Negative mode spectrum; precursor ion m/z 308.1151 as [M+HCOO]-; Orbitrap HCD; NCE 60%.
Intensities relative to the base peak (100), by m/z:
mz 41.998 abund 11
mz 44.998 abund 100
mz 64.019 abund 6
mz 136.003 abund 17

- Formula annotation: C11H18FNO5
- Please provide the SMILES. COC(=O)CC(NC(=O)OC(C)(C)C)C(=O)CF
- What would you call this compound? Boc-D-FMK
